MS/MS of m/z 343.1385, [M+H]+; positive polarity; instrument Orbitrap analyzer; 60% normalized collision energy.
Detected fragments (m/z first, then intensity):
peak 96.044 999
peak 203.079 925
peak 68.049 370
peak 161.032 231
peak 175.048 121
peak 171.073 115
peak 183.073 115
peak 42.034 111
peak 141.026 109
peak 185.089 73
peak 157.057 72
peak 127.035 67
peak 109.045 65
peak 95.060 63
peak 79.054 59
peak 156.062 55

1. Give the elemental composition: C15H17F3N4O2
2. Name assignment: N-[(3-methyl-1,2-oxazol-5-yl)methyl]-2-[3-(trifluoromethyl)-4,5,6,7-tetrahydro-1H-indazol-1-yl]acetamide
3. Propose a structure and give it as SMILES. Cc1cc(CNC(=O)Cn2nc(C(F)(F)F)c3c2CCCC3)on1
